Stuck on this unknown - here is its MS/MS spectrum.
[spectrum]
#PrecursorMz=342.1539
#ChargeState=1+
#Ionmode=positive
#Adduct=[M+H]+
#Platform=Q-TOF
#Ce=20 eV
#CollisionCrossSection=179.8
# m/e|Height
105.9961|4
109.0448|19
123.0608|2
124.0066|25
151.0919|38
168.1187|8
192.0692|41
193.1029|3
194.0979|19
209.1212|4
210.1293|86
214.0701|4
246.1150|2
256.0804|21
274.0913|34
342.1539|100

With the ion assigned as [M+H]+, the free molecule has mass 342.1539 - 1.0073 = 341.1466.
45 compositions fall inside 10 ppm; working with C17H24FNO3S (+1.6 ppm; RDBE 6).
Fragment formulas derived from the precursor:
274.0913 C12H17FNO3S+, loss of C5H8
256.0804 C12H15FNO2S+, loss of C5H10O
210.1293 C12H17FNO+, loss of C5H8O2S
194.0979 C11H13FNO+, loss of C6H12O2S
192.0692 C7H14NO3S+, loss of C10H11F
168.1187 C10H15FN+, loss of C7H10O3S
151.0919 C10H12F+, loss of C7H13NO3S
124.0066 C2H6NO3S+, loss of C15H19F
109.0448 C7H6F+, loss of C10H19NO3S; fluorobenzyl
Structural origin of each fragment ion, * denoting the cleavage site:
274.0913 *S(=O)(=O)CC(=O)NCC(C)(C)c1cccc(F)c1
210.1293 *CC(=O)NCC(C)(C)c1cccc(F)c1
194.0979 *C(=O)NCC(C)(C)c1cccc(F)c1
192.0692 *NC(=O)CS(=O)(=O)C1CCCC1
Compound: CC(C)(CNC(=O)CS(=O)(=O)C1CCCC1)c1cccc(F)c1; Formula: C17H24FNO3S
